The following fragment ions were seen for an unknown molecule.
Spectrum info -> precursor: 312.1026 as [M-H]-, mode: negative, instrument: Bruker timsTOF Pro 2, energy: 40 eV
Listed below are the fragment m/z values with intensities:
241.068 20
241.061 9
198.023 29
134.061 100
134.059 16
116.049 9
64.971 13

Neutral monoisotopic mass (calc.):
313.1096
Proposed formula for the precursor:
C13H18N3O4S-
Provide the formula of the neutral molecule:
C13H19N3O4S
How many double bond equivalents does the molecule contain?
6
Which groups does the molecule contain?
amide, sulfonamide, benzene ring
Proposed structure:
CCN(CC(=O)NC)S(=O)(=O)c1ccc(C)c(C(N)=O)c1
